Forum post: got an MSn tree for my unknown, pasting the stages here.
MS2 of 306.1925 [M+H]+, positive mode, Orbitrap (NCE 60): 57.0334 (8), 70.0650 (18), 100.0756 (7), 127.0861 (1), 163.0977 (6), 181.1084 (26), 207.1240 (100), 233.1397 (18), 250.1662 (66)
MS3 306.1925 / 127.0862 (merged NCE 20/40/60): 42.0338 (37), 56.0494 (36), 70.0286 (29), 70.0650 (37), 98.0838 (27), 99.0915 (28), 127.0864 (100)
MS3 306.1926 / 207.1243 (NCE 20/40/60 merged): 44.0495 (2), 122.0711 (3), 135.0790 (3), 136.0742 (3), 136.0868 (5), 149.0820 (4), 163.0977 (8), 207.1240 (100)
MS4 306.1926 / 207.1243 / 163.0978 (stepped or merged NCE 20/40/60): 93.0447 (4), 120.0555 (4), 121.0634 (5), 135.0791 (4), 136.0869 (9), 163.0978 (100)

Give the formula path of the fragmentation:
C15H24N5O2+, minus C9H13N3O gives C6H11N2O+
C15H24N5O2+, minus C5H9NO gives C10H15N4O+, minus C2H4O gives C8H11N4+
Question: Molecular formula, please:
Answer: C15H23N5O2
Question: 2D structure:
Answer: CCC(=O)N1CCN(c2cc(N3CCOCC3)cnn2)CC1
